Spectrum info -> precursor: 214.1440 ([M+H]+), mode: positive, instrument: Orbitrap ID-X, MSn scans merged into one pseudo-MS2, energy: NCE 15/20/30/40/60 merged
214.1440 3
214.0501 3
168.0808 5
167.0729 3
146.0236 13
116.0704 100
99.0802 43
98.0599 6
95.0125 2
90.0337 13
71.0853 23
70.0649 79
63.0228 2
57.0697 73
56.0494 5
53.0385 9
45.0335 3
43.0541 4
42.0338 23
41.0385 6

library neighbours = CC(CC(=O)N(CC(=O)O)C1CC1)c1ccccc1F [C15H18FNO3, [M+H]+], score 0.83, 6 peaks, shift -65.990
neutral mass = 213.1365
candidate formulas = C11H19NO3 (+1.1 ppm)
formula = C11H19NO3
rdbe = 3
smiles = CC(C)(C)CC(=O)NC1(C(=O)O)CCC1
